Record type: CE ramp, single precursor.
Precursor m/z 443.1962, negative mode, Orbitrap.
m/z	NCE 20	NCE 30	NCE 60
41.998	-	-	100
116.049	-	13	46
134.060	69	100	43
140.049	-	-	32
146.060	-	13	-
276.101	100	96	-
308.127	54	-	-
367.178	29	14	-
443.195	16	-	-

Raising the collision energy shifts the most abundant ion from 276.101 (C18H14NO2-) to 41.998 (CNO-).
- By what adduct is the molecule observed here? [M-H]-
- Annotate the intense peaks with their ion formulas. 308.127 C19H18NO3-; 276.101 C18H14NO2-; 146.060 C9H8NO-; 134.060 C8H8NO-; 41.998 CNO-
- Give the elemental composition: C27H28N2O4
- Suggested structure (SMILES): COC(=O)C(Cc1ccccc1)NC(=O)C(Cc1ccccc1)NC(=O)c1ccc(C)cc1
